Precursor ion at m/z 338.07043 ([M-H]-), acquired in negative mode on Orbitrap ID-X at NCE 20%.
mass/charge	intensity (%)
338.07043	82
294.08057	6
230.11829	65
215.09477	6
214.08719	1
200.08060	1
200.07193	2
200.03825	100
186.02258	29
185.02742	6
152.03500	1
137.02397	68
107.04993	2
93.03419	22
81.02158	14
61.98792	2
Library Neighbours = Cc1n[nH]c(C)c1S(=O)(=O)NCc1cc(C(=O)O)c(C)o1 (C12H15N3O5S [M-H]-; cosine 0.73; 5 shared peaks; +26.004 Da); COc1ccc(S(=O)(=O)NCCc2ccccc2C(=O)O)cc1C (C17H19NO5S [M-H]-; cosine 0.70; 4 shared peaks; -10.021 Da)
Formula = C15H17NO6S
Fragments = 200.03825 C8H10NO3S-, 186.02258 C7H8NO3S-, 137.02397 C7H5O3-
Smiles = o1c(CNS(=O)(=O)c2ccc(OC)c(C)c2)cc(C(=O)O)c1C
